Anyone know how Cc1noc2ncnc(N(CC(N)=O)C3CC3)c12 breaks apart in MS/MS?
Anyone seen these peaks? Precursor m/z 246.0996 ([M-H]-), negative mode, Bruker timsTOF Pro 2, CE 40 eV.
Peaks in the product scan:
[78.0349,12] (C5H4N-)
[94.0412,16] (C4H4N3-)
[105.0335,5]
[106.0411,100] (C5H4N3-)
[120.0205,5] (C5H2N3O-)
[121.0287,4]
[121.0402,10]
[122.0358,62] (C5H4N3O-)
[135.0320,4]
[149.0469,73] (C6H5N4O-)
[161.0111,36]
[161.0464,3] (C7H5N4O-)
